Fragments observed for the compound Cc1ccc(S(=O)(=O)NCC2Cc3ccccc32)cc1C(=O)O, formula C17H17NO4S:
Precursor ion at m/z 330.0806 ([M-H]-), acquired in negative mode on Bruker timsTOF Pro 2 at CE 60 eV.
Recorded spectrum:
m/z = 63.9633 78.9739 79.9815 91.0547 91.0589 103.0555 105.0709 106.0662 115.0554 116.0507 130.0666 132.0819
rel_int = 100 5 8 9 6 11 20 36 9 21 16 10
Collision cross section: 177.4
